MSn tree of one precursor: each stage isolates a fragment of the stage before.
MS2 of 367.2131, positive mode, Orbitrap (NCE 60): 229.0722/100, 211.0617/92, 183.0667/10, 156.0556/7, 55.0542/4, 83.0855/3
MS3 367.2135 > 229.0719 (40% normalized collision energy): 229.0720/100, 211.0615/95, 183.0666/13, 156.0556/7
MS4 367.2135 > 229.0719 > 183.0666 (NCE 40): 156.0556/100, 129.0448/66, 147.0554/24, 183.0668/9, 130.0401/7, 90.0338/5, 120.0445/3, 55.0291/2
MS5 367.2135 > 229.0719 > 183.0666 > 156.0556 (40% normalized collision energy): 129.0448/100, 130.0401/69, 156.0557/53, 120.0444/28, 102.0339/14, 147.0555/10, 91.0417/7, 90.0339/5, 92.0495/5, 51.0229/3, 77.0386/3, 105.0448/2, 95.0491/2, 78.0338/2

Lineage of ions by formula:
C21H27N4O2+ -(C10H18)-> C11H9N4O2+ -(CH2O2)-> C10H7N4+ -(CHN)-> C9H6N3+
- How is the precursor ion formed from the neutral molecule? [M+H]+
- Suggest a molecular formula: C21H26N4O2
- What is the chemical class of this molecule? Benzodiazines
- Annotation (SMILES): CCC(C)OC(=O)c1c(N)n(C2CCCCC2)c2nc3ccccc3nc12
